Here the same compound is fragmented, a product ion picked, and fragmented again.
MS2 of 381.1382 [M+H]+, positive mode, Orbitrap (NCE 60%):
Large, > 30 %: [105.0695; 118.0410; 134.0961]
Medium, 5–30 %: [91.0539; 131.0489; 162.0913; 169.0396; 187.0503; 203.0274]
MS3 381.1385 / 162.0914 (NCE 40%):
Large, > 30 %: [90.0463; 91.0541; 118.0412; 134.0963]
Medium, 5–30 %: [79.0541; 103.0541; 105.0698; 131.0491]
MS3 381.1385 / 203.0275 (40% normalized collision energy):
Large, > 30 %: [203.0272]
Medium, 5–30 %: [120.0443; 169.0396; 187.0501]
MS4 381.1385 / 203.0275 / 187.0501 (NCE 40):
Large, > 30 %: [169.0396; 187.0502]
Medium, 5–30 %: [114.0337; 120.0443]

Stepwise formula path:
C20H21N4O2S+, minus C10H9N3OS gives C10H12NO+
C20H21N4O2S+, minus C10H14N2O gives C10H7N2OS+
Give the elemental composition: C20H20N4O2S
Annotation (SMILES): CN(C)C(=O)c1ccc(CNC(=O)c2ncsc2Nc2ccccc2)cc1
Common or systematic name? N-{[4-(dimethylcarbamoyl)phenyl]methyl}-5-(phenylamino)-1,3-thiazole-4-carboxamide
